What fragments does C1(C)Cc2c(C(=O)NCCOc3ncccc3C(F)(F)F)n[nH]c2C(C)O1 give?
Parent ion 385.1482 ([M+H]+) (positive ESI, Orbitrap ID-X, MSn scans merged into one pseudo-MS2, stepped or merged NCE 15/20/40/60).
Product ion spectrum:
45.0336;8(C2H5O+) 66.0338;11(C4H4N+) 67.0178;5 134.0713;37(C7H8N3+) 135.0553;6(C7H7N2O+) 178.0975;49(C9H12N3O+) 197.0922;12 222.1239;100(C11H16N3O2+)
